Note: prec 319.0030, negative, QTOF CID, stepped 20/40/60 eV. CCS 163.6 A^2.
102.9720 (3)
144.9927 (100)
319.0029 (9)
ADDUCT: [M-H]-
FORMULA: C11H10F2N2O3S2
SMILES: CS(=O)(=O)Cc1noc(CSc2ccc(F)c(F)c2)n1
